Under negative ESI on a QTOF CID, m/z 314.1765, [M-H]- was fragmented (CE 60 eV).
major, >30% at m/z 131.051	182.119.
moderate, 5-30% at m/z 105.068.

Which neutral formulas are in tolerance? C19H25NO3 (+1.1 ppm), C12H25N7OS (-1.1 ppm), C16H26FNO4 (-2.6 ppm), C17H24F3NO (+8.8 ppm); 18 CHNOPSFCl formulas within 10 ppm
Give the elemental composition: C19H25NO3
Which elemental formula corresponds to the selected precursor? C19H24NO3-
Fragment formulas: 182.119 C10H16NO2-; 131.051 C9H7O-
In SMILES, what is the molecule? C1CCCC2C1C(C(=O)O)CCN2C(=O)Cc1cccc(C)c1
